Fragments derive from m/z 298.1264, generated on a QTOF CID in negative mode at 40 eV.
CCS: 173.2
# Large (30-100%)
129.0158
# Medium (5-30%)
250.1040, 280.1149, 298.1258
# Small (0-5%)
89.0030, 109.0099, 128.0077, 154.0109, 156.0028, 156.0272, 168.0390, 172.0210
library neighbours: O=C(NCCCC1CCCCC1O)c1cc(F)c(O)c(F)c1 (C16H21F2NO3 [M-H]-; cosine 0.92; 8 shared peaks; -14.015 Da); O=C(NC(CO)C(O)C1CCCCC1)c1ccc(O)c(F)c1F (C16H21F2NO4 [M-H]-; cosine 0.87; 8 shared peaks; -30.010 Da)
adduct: [M-H]-
formula: C15H19F2NO3
smiles: C(O)C1CCCCCC1NC(=O)c1cc(F)c(O)c(F)c1
